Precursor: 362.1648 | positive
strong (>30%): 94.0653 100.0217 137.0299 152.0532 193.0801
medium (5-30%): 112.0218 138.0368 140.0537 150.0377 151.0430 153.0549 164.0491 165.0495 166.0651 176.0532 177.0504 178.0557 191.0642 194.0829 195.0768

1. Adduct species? [M+H]+
2. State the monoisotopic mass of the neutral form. 361.1572
3. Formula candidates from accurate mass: C17H23N5O2S (+0.8 ppm), C15H28N3O3PS (-3.8 ppm), C10H24FN5O8 (-9.3 ppm); 66 CHNOPSFCl formulas within 10 ppm
4. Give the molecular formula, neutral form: C17H23N5O2S
5. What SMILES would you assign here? CC(=O)NC1(c2nc(C)cs2)CCN(C(C)c2nc(C3CC3)no2)C1
6. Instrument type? Bruker timsTOF Pro 2
7. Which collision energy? 60 eV
8. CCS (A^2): 187.0
